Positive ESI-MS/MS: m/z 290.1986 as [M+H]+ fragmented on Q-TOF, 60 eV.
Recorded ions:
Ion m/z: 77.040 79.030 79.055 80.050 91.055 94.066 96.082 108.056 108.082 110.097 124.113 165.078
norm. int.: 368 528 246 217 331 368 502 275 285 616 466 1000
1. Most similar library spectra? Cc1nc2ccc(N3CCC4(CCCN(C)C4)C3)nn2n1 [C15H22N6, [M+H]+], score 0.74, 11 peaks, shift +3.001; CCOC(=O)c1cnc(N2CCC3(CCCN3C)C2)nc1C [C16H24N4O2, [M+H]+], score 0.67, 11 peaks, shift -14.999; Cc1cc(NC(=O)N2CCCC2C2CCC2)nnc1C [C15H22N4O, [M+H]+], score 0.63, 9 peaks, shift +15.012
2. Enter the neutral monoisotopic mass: 289.1903
3. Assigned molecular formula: C15H23N5O
4. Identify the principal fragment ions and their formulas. 165.078 C7H9N4O+; 110.097 C7H12N+; 79.030 C4H3N2+
5. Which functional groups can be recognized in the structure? amide; tertiary amine; piperidine; pyrrolidine
6. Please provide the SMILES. CNC(=O)c1ccc(N2CCC3(CCCN(C)C3)C2)nn1
